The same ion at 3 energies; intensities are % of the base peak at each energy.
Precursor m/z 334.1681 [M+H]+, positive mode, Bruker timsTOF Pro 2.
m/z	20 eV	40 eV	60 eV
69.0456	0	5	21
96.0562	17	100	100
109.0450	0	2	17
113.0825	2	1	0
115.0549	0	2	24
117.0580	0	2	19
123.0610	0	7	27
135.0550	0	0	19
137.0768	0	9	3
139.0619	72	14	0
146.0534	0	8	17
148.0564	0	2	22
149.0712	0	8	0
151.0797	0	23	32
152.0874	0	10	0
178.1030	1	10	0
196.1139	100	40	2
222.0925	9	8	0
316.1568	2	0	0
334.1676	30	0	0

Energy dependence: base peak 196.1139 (C11H15FNO+) at low CE -> 96.0562 (C4H6N3+) at high CE.
Q: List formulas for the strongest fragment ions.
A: 196.1139 C11H15FNO+, 178.1030 C11H13FN+, 151.0797 C9H10FN+, 148.0564 C9H7FN+, 146.0534 C10H7F+, 139.0619 C5H7N4O+, 123.0610 C8H8F+, 109.0450 C7H6F+
Q: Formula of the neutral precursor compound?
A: C16H20FN5O2
Q: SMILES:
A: Cc1cc(C2CN(C(=O)NCc3ncn(C)n3)CCO2)ccc1F
Q: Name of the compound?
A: 2-(4-fluoro-3-methylphenyl)-N-[(1-methyl-1H-1,2,4-triazol-3-yl)methyl]morpholine-4-carboxamide
